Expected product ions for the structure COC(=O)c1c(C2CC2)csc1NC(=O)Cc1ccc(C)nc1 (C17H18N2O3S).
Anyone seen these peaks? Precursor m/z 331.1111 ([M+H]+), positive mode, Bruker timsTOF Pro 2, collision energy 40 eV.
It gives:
mz,intensity
299.0859,100
106.0659,93
134.0608,70
107.0737,66
138.0380,17
166.0329,17
271.0910,8
177.0668,7
133.0767,5
79.0554,4
77.0402,3
193.0438,3
243.0957,3
297.0703,3
210.1169,2
92.0506,2
